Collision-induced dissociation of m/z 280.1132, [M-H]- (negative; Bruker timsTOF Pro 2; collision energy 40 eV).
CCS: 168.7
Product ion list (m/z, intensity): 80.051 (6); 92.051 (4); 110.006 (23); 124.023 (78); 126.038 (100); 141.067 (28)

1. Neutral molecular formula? C13H19N3O2S
2. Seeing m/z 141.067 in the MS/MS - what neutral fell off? C7H9NS
3. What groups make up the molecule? amide; lactam; thiazole
4. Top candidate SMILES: CCc1cnc(CCNC(=O)C2CCC(=O)N2C)s1
